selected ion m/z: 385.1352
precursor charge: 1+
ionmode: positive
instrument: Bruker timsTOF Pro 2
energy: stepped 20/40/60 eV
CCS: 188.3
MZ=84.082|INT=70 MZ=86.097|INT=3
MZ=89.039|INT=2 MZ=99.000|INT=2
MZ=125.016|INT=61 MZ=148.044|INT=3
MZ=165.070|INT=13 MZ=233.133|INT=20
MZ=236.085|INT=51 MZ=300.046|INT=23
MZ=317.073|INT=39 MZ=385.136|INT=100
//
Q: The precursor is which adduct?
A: [M+H]+
Q: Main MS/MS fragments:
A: 236.085 C13H15ClNO+, 125.016 C5H5N2S+, 84.082 C5H10N+
Q: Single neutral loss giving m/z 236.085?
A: C5H11NO2S
Q: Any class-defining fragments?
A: 84.082 = tetrahydropyridinium (piperidine type)
Q: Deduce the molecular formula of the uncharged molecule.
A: C18H25ClN2O3S
Q: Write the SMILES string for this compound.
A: O=C(Cc1ccccc1Cl)N1CCCC(S(=O)(=O)NC2CCCC2)C1
Q: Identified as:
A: 1-[2-(2-chlorophenyl)acetyl]-N-cyclopentylpiperidine-3-sulfonamide
